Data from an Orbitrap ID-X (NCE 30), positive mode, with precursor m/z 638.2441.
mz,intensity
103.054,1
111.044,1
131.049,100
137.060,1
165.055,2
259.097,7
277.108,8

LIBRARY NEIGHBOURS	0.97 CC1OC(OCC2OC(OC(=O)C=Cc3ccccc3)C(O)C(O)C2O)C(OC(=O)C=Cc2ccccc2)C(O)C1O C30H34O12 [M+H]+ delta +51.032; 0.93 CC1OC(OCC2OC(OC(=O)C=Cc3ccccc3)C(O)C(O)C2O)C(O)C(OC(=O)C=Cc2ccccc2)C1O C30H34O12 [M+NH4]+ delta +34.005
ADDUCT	[M+NH4]+
NEUTRAL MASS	620.2105
CANDIDATE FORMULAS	C30H36O14 (-0.4 ppm), C25H38FN4O9PS (+3.5 ppm), C21H36Cl2F6N6O4 (+3.8 ppm), C23H40F3N4O6PS2 (+3.8 ppm); 443 CHNOPSFCl formulas within 5 ppm
FORMULA	C30H36O14
FRAGMENTS	277.108 C15H17O5+; 259.097 C15H15O4+; 131.049 C9H7O+
RDBE	13
SMILES	CC1=CC(=O)C2(OC3OC(C)C(O)C(O)C3OC(=O)C=Cc3ccccc3)C=COC(OC3OC(CO)C(O)C(O)C3O)C12
